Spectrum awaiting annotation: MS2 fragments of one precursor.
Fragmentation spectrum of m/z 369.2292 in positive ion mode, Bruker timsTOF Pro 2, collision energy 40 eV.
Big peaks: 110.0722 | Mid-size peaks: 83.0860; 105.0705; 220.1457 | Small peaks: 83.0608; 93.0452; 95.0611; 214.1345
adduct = [M+H]+
formula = C21H28N4O2
smiles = C1CCCC(C(=O)NC(Cc2c[nH]cn2)C(=O)NCc2ccc(C)cc2)C1
name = 2-(cyclohexylformamido)-3-(1H-imidazol-4-yl)-N-[(4-methylphenyl)methyl]propanamide
